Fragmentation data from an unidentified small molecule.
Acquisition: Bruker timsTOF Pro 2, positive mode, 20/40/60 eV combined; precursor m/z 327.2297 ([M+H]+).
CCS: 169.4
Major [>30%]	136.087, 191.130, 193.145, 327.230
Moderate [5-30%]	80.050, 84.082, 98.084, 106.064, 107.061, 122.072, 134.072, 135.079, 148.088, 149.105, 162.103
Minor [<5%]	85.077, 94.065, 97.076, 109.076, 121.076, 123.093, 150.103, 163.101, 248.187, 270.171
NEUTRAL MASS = 326.2219
PRECURSOR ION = C18H27N6+
FRAGMENTS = 193.145 C10H17N4+; 191.130 C10H15N4+; 162.103 C9H12N3+; 136.087 C7H10N3+; 134.072 C7H8N3+; 122.072 C6H8N3+; 106.064 C7H8N+; 80.050 C5H6N+
FORMULA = C18H26N6
RDBE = 9
GROUPS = tertiary amine; aniline nitrogen; pyridine; piperazine; pyrimidine
SMILES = CC(c1ccncc1)N(C)Cc1cnc(N2CCN(C)CC2)nc1
NAME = methyl({[2-(4-methylpiperazin-1-yl)pyrimidin-5-yl]methyl})[1-(pyridin-4-yl)ethyl]amine
